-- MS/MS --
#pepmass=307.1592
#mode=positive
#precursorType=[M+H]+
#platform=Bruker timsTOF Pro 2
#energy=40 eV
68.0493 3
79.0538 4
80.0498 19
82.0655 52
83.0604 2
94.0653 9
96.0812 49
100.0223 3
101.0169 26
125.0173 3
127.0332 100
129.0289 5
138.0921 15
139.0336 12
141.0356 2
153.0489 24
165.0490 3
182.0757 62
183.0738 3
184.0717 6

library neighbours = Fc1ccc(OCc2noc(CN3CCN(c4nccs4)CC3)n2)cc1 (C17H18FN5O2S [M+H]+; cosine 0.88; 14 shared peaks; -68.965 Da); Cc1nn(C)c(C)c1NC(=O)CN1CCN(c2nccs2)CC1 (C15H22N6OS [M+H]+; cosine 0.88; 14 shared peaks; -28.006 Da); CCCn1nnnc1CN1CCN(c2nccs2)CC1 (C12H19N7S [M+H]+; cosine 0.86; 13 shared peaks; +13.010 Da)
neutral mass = 306.1514
formula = C15H22N4OS
smiles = CC(C)(C)c1cnc(CN2CCN(c3nccs3)CC2)o1
